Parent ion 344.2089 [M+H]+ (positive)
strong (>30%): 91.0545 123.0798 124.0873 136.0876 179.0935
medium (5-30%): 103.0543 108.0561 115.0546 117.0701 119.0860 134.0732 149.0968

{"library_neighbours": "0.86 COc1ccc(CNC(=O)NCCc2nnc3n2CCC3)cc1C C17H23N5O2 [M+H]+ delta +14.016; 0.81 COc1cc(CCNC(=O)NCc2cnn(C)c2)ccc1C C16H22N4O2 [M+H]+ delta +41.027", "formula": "C18H25N5O2", "rdbe": "9", "smiles": "COc1ccc(C)cc1C(C)NC(=O)NCCc1nnc2n1CCC2", "instrument": "Bruker timsTOF Pro 2", "collision_energy": "60 eV", "ccs": "186.5"}
